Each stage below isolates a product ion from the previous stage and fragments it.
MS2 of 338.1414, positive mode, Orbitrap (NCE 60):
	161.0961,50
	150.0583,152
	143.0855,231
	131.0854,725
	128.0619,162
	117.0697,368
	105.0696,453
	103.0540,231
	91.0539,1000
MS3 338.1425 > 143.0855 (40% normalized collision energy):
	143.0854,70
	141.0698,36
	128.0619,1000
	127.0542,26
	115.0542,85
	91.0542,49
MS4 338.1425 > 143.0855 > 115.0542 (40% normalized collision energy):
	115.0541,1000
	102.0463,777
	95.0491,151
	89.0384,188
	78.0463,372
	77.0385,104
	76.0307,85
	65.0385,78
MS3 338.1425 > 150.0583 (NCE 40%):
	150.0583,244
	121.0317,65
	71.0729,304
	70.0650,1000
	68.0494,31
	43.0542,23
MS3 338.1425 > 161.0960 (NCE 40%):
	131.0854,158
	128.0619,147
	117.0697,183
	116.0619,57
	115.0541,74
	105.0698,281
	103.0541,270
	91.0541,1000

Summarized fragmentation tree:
C17H24NO4S+ -(C6H13NO4S)-> C11H11+ -(C2H4)-> C9H7+
C17H24NO4S+ -(C12H12O2)-> C5H12NO2S+
C17H24NO4S+ -(C6H11NO3S)-> C11H13O+
{"adduct": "[M+H]+", "formula": "C17H23NO4S", "smiles": "CS(=O)(=O)C1CCN(C(=O)C2(c3ccccc3)CCOCC2)C1"}
